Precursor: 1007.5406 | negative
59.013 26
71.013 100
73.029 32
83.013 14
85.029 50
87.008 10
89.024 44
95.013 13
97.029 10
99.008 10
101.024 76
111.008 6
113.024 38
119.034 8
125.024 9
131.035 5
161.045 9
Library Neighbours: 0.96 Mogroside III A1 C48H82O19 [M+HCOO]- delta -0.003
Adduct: [M+HCOO]-
Formula: C48H82O19
Groups: alcohol, glycoside, steroid-type tetracycle
Smiles: CC(CCC(OC1OC(COC2OC(CO)C(O)C(O)C2O)C(O)C(O)C1O)C(C)(C)O)C1CCC2(C)C3CC=C4C(CCC(OC5OC(CO)C(O)C(O)C5O)C4(C)C)C3(C)C(O)CC12C
Name: Mogroside III
Main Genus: Siraitia
Instrument: Orbitrap ID-X
Collision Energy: 60% (normalized)
